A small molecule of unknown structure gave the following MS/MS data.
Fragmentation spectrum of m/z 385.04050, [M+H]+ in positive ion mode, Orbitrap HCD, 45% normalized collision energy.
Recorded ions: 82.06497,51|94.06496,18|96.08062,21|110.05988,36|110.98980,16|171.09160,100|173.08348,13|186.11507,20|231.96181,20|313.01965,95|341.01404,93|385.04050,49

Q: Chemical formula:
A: C15H17IN2O2
Q: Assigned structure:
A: Ic1ccc(N2CCC=C(N3CCOCC3)C2=O)cc1
